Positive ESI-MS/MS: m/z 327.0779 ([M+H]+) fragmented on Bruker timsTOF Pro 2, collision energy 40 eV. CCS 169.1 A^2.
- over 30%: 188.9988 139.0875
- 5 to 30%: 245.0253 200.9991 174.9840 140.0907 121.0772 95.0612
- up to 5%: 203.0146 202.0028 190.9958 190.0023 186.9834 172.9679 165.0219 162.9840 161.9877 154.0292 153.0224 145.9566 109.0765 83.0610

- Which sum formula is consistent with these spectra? C14H16Cl2N4O
- Elucidated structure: Cc1cnn(CC2CN(c3ncc(Cl)cc3Cl)CCO2)c1
